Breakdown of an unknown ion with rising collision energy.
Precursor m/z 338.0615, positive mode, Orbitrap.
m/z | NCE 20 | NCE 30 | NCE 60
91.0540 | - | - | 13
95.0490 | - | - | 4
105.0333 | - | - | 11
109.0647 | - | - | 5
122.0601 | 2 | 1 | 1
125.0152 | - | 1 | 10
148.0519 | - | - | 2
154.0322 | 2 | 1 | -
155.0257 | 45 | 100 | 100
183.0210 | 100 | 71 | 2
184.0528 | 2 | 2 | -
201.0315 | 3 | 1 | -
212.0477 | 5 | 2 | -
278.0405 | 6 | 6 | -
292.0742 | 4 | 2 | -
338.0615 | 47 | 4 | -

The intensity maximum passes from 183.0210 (C9H8ClO2+) at low energy to 155.0257 (C8H8ClO+) at high energy.
ADDUCT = [M+H]+
FORMULA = C16H16ClNO3S
SMILES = COC(=O)C(c1ccccc1Cl)N1CCC2SC(=O)C=C2C1
NAME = clopidogrel thiolactone
